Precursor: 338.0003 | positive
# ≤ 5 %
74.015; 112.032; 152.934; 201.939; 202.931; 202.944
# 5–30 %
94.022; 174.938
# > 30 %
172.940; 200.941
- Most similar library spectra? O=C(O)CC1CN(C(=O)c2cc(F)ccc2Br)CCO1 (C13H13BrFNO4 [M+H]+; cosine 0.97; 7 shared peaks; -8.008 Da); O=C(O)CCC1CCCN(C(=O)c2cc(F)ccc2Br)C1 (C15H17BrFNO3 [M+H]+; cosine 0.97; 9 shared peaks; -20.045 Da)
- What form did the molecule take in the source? [M+H]+
- Formula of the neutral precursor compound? C12H11BrF3NO2
- Give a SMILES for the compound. FC(F)C1(O)CCN(C(=O)c2cc(F)ccc2Br)C1
- Instrument: Bruker timsTOF Pro 2
- Collision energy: 60 eV
- CCS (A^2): 158.8
